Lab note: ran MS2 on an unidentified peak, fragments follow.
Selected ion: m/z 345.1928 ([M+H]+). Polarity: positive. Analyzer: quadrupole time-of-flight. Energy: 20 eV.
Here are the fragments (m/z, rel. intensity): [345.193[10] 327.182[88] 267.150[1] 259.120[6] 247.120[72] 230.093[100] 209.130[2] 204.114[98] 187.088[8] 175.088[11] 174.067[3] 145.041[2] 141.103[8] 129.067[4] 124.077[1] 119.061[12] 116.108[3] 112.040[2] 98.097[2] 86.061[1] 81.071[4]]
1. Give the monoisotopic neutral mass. 344.1848
2. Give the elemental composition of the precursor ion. C18H25N4O3+
3. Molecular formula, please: C18H24N4O3
4. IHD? 9
5. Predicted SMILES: CC(CNC(=O)NCCC1(O)CCC1)c1nc(-c2ccccc2)no1
